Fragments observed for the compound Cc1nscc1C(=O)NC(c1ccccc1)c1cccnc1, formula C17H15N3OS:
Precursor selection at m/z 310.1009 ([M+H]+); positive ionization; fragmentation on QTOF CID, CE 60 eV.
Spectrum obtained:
msms = [(80.051, 10, "C5H6N+"), (84.975, 25), (98.007, 8, "C4H4NS+"), (115.055, 7), (126.002, 62, "C5H4NOS+"), (139.055, 4), (140.063, 4), (141.071, 12), (166.066, 16, "C12H8N+"), (167.074, 100, "C12H9N+"), (168.081, 76, "C12H10N+"), (183.092, 6, "C12H11N2+")]
CCS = 180.1
